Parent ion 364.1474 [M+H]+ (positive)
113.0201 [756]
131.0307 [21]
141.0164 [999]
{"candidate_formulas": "C18H19F2N3O3 (+1.9 ppm), C15H24Cl2FN5 (+2.3 ppm), C11H22N7O5P (-5.2 ppm), C16H27FNO3PS (-8.8 ppm); 83 CHNOPSFCl formulas within 10 ppm", "formula": "C18H19F2N3O3", "smiles": "C1CC1c1noc(C2(OC)CCN(C(=O)c3cc(F)cc(F)c3)CC2)n1", "instrument": "Bruker timsTOF Pro 2", "collision_energy": "60 eV", "ccs": "189.2"}
